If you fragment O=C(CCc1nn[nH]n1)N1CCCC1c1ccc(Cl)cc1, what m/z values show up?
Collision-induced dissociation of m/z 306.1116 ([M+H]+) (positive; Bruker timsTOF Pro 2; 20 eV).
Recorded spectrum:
| MZ | relative abundance % | assignment |
| ----- | ----- | ----- |
| 125.046 | 46 | C4H5N4O+ |
| 165.047 | 93 | C10H10Cl+ |
| 182.073 | 65 | C10H13ClN+ |
| 236.084 | 15 | C13H15ClNO+ |
| 306.112 | 100 | C14H17ClN5O+ |
